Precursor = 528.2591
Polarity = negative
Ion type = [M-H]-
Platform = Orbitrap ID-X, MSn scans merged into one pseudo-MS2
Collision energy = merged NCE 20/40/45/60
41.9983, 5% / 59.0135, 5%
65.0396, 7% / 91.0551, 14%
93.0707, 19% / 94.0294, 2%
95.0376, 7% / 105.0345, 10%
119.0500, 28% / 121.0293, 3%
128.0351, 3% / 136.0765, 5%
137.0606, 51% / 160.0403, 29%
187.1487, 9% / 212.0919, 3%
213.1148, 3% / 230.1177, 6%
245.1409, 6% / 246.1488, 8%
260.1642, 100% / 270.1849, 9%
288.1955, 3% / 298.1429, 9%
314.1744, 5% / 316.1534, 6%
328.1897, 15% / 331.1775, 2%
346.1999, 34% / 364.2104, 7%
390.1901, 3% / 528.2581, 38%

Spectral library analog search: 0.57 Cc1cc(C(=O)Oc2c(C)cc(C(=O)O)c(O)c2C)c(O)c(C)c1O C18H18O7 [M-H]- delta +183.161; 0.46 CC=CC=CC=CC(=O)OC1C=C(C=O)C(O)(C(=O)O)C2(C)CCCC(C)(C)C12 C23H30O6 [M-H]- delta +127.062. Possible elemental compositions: C26H39N7OS2 (+1.2 ppm), C29H39NO8 (-2.2 ppm), C20H41FN5O8P (-2.5 ppm), C26H39F3N3O3P (-3.3 ppm), C21H45FN5O3PS2 (-4.1 ppm); 109 CHNOPSFCl formulas within 5 ppm. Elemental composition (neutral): C29H39NO8. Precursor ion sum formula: C29H38NO8-. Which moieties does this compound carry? carboxylic acid, ester, lactam, methoxy. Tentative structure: C(C)=CC=CC=CC(=O)OC1C(OC)C2=C(C(=O)N(C(CCC(=O)O)C(=O)O)C2)C2(C)CCCC(C)(C)C12.
